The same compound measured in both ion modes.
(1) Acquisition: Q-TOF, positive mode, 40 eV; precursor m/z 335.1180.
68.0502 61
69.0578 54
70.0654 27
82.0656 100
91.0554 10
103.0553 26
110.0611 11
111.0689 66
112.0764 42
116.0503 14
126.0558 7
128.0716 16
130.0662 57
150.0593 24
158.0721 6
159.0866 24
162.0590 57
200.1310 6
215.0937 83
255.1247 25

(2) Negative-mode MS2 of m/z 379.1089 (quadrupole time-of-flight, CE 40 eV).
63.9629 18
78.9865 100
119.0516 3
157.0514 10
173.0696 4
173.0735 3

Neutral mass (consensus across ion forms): 334.1107 from 335.1180 as [M+H]+; 334.1107 from 379.1089 as [M+HCOO]-
formula: C15H18N4O3S
fragments: from the [M+H]+ precursor, 215.0937 C11H11N4O+, 162.0590 C6H12NO2S+, 82.0656 C5H8N+, 69.0578 C4H7N+, 68.0502 C4H6N+
smiles: CS(=O)(=O)C1CCN(C(=O)Cn2cc(-c3ccccc3)nn2)C1
